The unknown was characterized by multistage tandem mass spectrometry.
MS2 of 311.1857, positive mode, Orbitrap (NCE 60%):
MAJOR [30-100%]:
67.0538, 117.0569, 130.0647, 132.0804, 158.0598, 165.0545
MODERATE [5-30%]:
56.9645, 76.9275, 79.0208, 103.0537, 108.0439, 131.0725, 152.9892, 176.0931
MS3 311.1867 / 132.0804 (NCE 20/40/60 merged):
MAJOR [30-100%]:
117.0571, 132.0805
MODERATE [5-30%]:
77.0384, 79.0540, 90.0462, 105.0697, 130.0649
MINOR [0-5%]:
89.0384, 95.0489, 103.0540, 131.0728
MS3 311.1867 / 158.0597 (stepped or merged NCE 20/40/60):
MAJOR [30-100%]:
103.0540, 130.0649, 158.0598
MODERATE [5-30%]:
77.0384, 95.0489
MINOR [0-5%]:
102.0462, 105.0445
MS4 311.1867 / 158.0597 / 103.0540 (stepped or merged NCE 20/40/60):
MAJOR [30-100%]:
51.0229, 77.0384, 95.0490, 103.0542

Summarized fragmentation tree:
C18H23N4O+, minus C9H13N3O gives C9H10N+
{"adduct": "[M+H]+", "formula": "C18H22N4O", "smiles": "c1(-n2cc(C(=O)NCCC3=CCCCC3)nn2)ccc(C)cc1"}
